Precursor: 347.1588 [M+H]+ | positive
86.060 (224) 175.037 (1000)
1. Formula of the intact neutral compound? C16H21F3N2O3
2. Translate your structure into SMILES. N1CCOCC1C(=O)NCc1ccc(OC(C)C)cc1C(F)(F)F
3. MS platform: Bruker timsTOF Pro 2
4. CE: 40 eV
5. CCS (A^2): 187.7
